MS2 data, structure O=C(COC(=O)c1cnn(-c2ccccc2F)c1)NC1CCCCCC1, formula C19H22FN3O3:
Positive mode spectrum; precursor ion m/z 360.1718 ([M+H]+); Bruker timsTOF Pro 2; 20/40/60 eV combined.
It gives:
low abundance, 0-5%: [95.029 [C6H4F+]	141.045 [C9H5N2+]	161.051 [C9H6FN2+]	162.035	247.052 [C12H8FN2O3+]]
less abundant, 5-30%: [122.040	134.040]
abundant, 30-100%: [189.046 [C10H6FN2O+]]
